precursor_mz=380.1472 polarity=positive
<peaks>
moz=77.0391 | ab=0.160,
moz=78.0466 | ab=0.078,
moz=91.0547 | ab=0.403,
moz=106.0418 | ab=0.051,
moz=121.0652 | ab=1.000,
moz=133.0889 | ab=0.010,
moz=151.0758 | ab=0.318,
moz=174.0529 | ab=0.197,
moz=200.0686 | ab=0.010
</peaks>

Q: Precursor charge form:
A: [M+H]+
Q: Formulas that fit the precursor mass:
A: C16H26ClNO7 (+0.4 ppm), C11H23F2N3O9 (-0.8 ppm), C20H20F3NO3 (+1.0 ppm), C10H27ClN5O6P (+3.1 ppm), C19H26NO3PS (+7.4 ppm); 101 CHNOPSFCl formulas within 10 ppm
Q: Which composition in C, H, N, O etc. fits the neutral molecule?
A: C20H20F3NO3
Q: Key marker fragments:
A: 121.0652 = methoxybenzyl; 91.0547 = benzyl/tropylium; 77.0391 = phenyl
Q: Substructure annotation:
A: amide, methoxy, benzene ring, trifluoromethyl
Q: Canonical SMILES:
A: COc1ccc(CC(=O)N2CCCc3cc(C(F)(F)F)ccc32)c(OC)c1
Q: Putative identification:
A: 2-(2,4-dimethoxyphenyl)-1-[6-(trifluoromethyl)-1,2,3,4-tetrahydroquinolin-1-yl]ethan-1-one
Q: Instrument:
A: Bruker timsTOF Pro 2
Q: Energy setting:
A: 60 eV
Q: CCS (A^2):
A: 187.7
